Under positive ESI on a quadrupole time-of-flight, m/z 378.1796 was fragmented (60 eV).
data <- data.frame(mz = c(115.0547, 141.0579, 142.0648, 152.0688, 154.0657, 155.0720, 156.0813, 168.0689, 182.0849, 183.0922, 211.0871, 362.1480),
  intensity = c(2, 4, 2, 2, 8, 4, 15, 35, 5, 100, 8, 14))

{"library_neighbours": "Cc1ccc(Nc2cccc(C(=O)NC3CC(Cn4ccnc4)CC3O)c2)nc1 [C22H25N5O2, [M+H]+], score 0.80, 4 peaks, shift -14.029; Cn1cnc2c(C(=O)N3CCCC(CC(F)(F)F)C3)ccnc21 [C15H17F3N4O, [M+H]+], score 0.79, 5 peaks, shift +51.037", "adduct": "[M+H]+", "candidate_formulas": "C20H22F3N3O (+2.2 ppm), C19H27ClF3NO (-2.7 ppm), C15H31ClF2NO3P (+6.7 ppm); 73 CHNOPSFCl formulas within 10 ppm", "formula": "C20H22F3N3O", "smiles": "C1CN(C(=O)c2cncc(-c3ccc(N(C)C)cc3)c2)CCC1C(F)(F)F"}
